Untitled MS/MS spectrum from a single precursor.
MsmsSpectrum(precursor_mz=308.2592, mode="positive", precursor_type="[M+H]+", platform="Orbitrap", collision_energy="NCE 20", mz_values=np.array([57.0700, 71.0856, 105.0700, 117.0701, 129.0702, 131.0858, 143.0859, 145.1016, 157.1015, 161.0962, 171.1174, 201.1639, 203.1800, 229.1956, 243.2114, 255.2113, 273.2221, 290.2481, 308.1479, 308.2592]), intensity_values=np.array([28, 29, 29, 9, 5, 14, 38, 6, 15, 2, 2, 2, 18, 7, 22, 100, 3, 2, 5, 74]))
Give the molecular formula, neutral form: C19H33NO2. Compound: Fingolimod. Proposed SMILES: CCCCCCCCc1ccc(CCC(N)(CO)CO)cc1.
